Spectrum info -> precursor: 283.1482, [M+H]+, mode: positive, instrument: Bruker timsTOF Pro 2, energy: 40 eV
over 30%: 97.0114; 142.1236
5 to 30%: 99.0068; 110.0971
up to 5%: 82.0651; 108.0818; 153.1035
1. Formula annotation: C14H22N2O2S
2. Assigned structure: COCC1CCCN(CC(=O)NCc2cccs2)C1
